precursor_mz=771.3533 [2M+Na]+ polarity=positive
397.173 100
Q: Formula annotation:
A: C18H25F3N2O3
Q: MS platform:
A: Bruker timsTOF Pro 2
Q: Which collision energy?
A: 40 eV
Q: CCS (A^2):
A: 265.0
